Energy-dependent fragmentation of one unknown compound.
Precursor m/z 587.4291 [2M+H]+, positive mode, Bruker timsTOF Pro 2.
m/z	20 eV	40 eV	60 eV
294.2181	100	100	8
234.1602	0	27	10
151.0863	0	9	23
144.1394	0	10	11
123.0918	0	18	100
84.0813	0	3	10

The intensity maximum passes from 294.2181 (C16H28N3O2+) at low energy to 123.0918 (C7H11N2+) at high energy.
{"formula": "C16H27N3O2", "smiles": "Cc1n[nH]c(C)c1C(C)C(=O)N1CCC(OC(C)C)CC1"}
